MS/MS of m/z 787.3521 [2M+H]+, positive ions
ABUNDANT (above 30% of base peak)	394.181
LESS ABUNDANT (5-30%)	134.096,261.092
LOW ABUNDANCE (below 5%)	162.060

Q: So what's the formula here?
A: C19H27N3O4S
Q: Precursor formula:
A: C38H55N6O8S2+
Q: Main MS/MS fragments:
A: 134.096 C9H12N+
Q: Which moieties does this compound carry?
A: amide; lactam; sulfonamide; benzene ring; piperidine
Q: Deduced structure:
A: c1(C)c(C)cccc1N1CC(C(=O)NC2CCN(S(C)(=O)=O)CC2)CC1=O
Q: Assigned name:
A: 1-(2,3-dimethylphenyl)-N-(1-methanesulfonylpiperidin-4-yl)-5-oxopyrrolidine-3-carboxamide
Q: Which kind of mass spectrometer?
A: Bruker timsTOF Pro 2
Q: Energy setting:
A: 20/40/60 eV combined
Q: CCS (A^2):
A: 271.6
